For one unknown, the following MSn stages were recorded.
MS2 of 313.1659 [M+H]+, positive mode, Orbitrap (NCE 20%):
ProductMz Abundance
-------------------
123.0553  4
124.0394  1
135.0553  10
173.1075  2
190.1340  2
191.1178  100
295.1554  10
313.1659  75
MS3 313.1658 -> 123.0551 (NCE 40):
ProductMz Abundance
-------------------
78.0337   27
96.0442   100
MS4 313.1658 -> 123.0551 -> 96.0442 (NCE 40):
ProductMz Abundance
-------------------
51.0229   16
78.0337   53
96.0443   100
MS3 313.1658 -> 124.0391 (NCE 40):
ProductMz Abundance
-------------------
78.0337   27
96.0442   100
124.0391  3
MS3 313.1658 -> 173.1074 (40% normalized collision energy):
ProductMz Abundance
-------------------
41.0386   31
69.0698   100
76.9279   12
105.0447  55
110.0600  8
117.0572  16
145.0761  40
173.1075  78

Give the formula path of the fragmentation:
C17H21N4O2+ -(C11H14N2O)-> C6H7N2O+ -(CHN)-> C5H6NO+
C17H21N4O2+ -(C6H8N2O2)-> C11H13N2+
formula	C17H20N4O2
name	N,N'-pentane-1,5-diyldipyridine-2-carboxamide
smiles	O=C(NCCCCCNC(=O)c1ccccn1)c1ccccn1
